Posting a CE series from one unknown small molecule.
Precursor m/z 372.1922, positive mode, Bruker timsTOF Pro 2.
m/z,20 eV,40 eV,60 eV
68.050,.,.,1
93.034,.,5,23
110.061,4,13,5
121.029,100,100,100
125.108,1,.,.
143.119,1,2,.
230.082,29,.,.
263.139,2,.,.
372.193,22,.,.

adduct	[M+H]+
fragments	230.082 C13H12NO3+; 121.029 C7H5O2+; 110.061 C6H8NO+; 93.034 C6H5O+
formula	C20H25N3O4
smiles	CC(=O)NC1CCN(C(=O)c2ccc(OCc3c(C)noc3C)cc2)CC1
